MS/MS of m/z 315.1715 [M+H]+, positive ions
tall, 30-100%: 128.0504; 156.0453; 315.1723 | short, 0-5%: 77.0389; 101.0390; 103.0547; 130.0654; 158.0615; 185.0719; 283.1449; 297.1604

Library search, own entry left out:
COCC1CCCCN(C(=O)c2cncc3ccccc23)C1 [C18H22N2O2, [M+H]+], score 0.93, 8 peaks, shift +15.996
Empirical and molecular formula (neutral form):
C18H22N2O3
What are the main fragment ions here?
156.0453 C10H6NO+; 130.0654 C9H8N+; 128.0504 C9H6N+
Which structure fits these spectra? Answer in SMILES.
COCC1CN(C(=O)c2cncc3ccccc23)CC(C)(C)O1
MS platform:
Bruker timsTOF Pro 2
Which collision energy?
20/40/60 eV combined
CCS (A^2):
178.5
